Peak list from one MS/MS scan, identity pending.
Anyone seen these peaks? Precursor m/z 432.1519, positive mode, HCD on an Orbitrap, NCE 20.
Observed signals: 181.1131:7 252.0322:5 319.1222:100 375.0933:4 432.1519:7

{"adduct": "[M+H]+", "formula": "C20H25N5O2S2", "smiles": "O=C(CSc1ccc(N2CCCC(C(=O)NC3CC3)C2)nn1)NCc1cccs1", "name": "N-CYCLOPROPYL-1-{6-[({[(THIOPHEN-2-YL)METHYL]CARBAMOYL}METHYL)SULFANYL]PYRIDAZIN-3-YL}PIPERIDINE-3-CARBOXAMIDE"}
